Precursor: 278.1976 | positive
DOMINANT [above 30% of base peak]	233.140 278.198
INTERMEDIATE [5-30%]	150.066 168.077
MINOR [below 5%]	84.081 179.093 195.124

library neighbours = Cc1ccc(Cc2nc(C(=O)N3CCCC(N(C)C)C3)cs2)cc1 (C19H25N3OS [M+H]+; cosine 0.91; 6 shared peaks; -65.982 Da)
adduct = [M+H]+
formula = C14H23N5O
fragments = 233.140 C12H17N4O+, 179.093 C8H11N4O+, 150.066 C7H8N3O+
smiles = CN(C)c1cnc(C(=O)N2CCCC(N(C)C)C2)cn1
instrument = Orbitrap ID-X
collision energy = NCE 20%
